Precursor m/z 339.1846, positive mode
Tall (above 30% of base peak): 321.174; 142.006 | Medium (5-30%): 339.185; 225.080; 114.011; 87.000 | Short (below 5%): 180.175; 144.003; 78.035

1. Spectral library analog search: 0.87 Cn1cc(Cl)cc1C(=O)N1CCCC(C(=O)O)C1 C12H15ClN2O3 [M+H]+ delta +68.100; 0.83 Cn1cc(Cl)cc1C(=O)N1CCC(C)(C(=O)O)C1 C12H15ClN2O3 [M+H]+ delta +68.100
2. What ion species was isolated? [M+H]+
3. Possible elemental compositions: C9H26N10S2 (-3.0 ppm), C18H27ClN2O2 (+3.6 ppm), C13H28Cl2N6 (+6.1 ppm), C11H24ClFN8O (+8.2 ppm), C11H23F5N4O2 (+9.5 ppm); 36 CHNOPSFCl formulas within 10 ppm
4. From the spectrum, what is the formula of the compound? C18H27ClN2O2
5. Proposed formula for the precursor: C18H28ClN2O2+
6. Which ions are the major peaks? 321.174 C18H26ClN2O+, 225.080 C11H14ClN2O+, 142.006 C6H5ClNO+, 114.011 C5H5ClN+, 78.035 C5H4N+
7. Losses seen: H2O (water) to 321.174
8. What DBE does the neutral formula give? 6
9. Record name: 2-[1-(4-chloro-1-methyl-1H-pyrrole-2-carbonyl)piperidin-2-yl]-4-methylcyclohexan-1-ol
10. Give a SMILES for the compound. CC1CCC(O)C(C2CCCCN2C(=O)c2cc(Cl)cn2C)C1
11. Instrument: Bruker timsTOF Pro 2
12. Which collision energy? 20/40/60 eV combined
13. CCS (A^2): 179.6
